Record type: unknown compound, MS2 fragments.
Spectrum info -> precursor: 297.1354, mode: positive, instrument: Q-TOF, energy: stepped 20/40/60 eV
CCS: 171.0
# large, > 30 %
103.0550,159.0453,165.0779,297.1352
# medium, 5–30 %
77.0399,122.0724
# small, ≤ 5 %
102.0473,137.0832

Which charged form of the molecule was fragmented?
[M+H]+
Neutral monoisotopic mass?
296.1273
Looking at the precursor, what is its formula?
C16H17N4O2+
Note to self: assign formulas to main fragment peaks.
165.0779 C7H9N4O+; 159.0453 C10H7O2+; 103.0550 C8H7+
Label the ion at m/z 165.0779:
C7H9N4O+
Precursor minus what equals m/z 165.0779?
C9H8O
Which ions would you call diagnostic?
77.0399 = phenyl
Elemental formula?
C16H16N4O2
RDBE:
11
Which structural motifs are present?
amide, benzene ring, pyrrolidine, furan
Propose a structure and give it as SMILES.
Cc1cccc2oc(C(=O)N3CCC(c4nnc[nH]4)C3)cc12
